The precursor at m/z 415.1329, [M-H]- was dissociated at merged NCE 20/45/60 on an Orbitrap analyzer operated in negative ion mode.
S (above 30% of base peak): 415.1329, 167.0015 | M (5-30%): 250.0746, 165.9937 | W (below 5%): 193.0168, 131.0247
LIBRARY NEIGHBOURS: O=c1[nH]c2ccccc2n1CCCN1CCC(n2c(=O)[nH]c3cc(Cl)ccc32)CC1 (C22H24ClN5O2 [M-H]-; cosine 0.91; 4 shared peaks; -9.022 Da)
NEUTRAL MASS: 416.1415
CANDIDATE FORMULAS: C13H28N4O7S2 (+0.6 ppm), C16H27F2O8P (-2.4 ppm), C21H22ClFN4O2 (-3.3 ppm), C13H24Cl2F2N8O (-3.9 ppm); 100 CHNOPSFCl formulas within 5 ppm
FORMULA: C21H22ClFN4O2
FRAGMENTS: 250.0746 C12H13ClN3O-, 167.0015 C7H4ClN2O-, 165.9937 C7H3ClN2O-, 131.0247 C7H3N2O-
CLASS: Benzenoids > Benzene and substituted derivatives > Benzoic acids and derivatives
GROUPS: amide, tertiary amine, benzene ring, piperidine, imidazole, aryl fluoride, aryl chloride
NAME: Halopemide
SMILES: O=C(NCCN1CCC(n2c(=O)[nH]c3cc(Cl)ccc32)CC1)c1ccc(F)cc1
